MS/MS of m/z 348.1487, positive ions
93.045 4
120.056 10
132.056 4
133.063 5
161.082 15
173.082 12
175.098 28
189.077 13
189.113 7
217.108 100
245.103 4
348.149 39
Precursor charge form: [M+H]+. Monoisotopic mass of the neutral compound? 347.1416. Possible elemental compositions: C16H21N5O2S (-0.5 ppm), C13H25ClF3N3S (+1.3 ppm), C8H23ClFN9OS (-1.3 ppm), C15H25NO6S (+3.4 ppm), C13H27F2NO3S2 (+4.0 ppm); 30 CHNOPSFCl formulas within 5 ppm. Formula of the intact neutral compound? C16H21N5O2S. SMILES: Cc1cc2c(N3CCOC(C(=O)N4CCSCC4)C3)nccn2n1. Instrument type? Orbitrap ID-X, MSn scans merged into one pseudo-MS2. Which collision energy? NCE 20/40/45/60 merged.
